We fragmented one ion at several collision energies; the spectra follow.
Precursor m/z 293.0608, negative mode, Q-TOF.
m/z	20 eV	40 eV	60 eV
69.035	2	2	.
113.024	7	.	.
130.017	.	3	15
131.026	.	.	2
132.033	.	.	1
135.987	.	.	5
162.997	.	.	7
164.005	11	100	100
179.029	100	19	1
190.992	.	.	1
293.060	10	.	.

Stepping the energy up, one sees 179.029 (C8H7N2OS-) lose its lead to 164.005 (C7H4N2OS-).
Q: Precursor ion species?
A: [M-H]-
Q: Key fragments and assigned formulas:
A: 179.029 C8H7N2OS-, 164.005 C7H4N2OS-
Q: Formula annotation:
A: C13H14N2O4S
Q: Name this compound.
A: 4-[(6-methoxy-1,3-benzothiazol-2-yl)carbamoyl]butanoic acid
Q: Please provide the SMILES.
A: COc1ccc2nc(NC(=O)CCCC(=O)O)sc2c1
